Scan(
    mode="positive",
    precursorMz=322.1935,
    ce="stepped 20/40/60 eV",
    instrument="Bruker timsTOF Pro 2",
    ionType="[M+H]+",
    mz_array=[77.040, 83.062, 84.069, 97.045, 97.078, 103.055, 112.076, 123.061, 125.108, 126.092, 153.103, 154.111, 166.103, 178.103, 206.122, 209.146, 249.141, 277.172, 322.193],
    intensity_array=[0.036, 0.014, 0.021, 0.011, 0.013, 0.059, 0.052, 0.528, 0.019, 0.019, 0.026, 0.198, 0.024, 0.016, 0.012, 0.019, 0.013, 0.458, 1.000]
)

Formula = C17H24FN3O2
Smiles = Cc1ccc(F)c(CN2CCN(C3(C(N)=O)CCOC3)CC2)c1
